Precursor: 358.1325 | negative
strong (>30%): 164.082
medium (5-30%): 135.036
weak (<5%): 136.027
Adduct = [M+HCOO]-
Formula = C16H16FN5O
Precursor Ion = C17H17FN5O3-
Fragments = 164.082 C8H10N3O-; 135.036 C7H4FN2-
Rdbe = 11
Smiles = Cn1cc(C2CN(c3cccc(F)c3C#N)CC2C(N)=O)cn1
Instrument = Bruker timsTOF Pro 2
Collision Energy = 40 eV
Ccs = 196.4
